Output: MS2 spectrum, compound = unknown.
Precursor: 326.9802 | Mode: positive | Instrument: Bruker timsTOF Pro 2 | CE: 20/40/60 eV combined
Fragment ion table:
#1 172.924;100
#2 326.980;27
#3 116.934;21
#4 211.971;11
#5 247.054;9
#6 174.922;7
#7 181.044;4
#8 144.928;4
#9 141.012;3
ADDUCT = [M+H]+
FORMULA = C12H11BrN2O2S
SMILES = Cc1csc(N(C(=O)c2ccc(Br)o2)C2CC2)n1
NAME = 5-bromo-N-cyclopropyl-N-(4-methyl-1,3-thiazol-2-yl)furan-2-carboxamide
